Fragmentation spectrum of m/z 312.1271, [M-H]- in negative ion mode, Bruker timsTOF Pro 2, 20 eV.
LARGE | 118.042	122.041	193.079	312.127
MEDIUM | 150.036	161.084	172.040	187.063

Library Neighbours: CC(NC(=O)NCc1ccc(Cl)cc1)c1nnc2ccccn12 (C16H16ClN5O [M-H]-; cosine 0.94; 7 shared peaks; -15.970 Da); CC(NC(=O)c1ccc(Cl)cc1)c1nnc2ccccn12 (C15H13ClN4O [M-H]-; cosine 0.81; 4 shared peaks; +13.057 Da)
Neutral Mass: 313.1339
Candidate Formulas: C16H16FN5O (+1.6 ppm), C12H21F2NO6 (+2.2 ppm), C19H15N5 (+5.2 ppm), C11H16F5N5 (+5.7 ppm), C18H19NO4 (+9.5 ppm); 33 CHNOPSFCl formulas within 10 ppm
Formula: C16H16FN5O
Precursor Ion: C16H15FN5O-
Smiles: CC(NC(=O)NCc1ccc(F)cc1)c1nnc2ccccn12
